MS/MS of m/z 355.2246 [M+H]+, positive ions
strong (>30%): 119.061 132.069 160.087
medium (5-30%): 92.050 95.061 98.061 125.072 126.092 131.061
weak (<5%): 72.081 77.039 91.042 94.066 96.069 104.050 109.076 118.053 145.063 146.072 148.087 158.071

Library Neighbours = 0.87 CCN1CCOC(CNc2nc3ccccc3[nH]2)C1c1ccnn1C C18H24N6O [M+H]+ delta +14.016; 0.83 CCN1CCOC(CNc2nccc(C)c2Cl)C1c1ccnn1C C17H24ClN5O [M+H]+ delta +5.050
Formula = C19H26N6O
Rdbe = 10
Smiles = c12ccccc1n(C)c(NCC1OCCN(CC)C1c1ccnn1C)n2
Instrument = Bruker timsTOF Pro 2
Collision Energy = 60 eV
Ccs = 263.0
